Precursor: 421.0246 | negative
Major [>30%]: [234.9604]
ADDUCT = [M+HCOO]-
FORMULA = C15H12ClF3N2O2S
FRAGMENTS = 234.9604 C9H3ClF3S-
SMILES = CNC(=O)C1CN(C(=O)c2sc3cc(C(F)(F)F)ccc3c2Cl)C1
NAME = 1-[3-chloro-6-(trifluoromethyl)-1-benzothiophene-2-carbonyl]-N-methylazetidine-3-carboxamide
INSTRUMENT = Bruker timsTOF Pro 2
COLLISION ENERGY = 40 eV
CCS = 195.6
